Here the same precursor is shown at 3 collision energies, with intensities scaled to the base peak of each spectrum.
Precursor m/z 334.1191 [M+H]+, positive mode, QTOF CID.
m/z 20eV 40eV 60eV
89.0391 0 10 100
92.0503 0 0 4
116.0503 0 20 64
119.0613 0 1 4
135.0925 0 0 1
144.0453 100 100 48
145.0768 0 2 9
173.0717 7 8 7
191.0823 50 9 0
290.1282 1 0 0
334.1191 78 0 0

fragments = 191.0823 C10H11N2O2+, 144.0453 C9H6NO+, 116.0503 C8H6N+
formula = C19H15N3O3
smiles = Cc1cccn2c(=O)cc(COC(=O)c3cc4ccccc4[nH]3)nc12
